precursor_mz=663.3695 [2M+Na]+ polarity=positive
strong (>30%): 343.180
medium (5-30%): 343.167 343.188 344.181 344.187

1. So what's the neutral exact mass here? 320.1900
2. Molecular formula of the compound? C18H25FN2O2
3. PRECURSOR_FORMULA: C36H50F2N4NaO4+
4. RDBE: 7
5. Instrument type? Bruker timsTOF Pro 2
6. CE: 60 eV
7. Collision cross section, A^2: 262.8
